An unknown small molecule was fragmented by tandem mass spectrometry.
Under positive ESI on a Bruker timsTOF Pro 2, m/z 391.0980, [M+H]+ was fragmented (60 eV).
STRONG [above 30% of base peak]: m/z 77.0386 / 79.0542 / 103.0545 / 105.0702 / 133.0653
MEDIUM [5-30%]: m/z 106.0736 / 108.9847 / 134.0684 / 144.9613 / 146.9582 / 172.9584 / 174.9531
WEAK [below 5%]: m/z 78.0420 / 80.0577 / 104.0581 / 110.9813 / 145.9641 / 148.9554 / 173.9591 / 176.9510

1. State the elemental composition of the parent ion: C20H21Cl2N2O2+
2. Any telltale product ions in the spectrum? 77.0386 = phenyl
3. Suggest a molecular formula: C20H20Cl2N2O2
4. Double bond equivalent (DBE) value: 11
5. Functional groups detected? amide; benzene ring; piperazine; aryl chloride
6. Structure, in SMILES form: O=C(c1ccc(CC)cc1)N1CCN(C(=O)c2ccc(Cl)c(Cl)c2)CC1
7. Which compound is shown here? 1-(3,4-dichlorobenzoyl)-4-(4-ethylbenzoyl)piperazine
